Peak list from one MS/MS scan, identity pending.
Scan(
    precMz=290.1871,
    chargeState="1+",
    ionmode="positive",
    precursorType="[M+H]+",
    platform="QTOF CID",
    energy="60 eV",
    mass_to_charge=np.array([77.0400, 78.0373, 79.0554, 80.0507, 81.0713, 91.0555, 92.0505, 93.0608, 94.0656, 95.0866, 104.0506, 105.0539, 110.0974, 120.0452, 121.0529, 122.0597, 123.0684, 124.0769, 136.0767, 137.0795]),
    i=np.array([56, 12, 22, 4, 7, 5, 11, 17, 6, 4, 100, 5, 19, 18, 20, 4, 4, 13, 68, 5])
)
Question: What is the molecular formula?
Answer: C16H23N3O2
Question: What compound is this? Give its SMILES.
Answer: COc1cc(CCNC(=O)C2NCC23CCCC3)ccn1
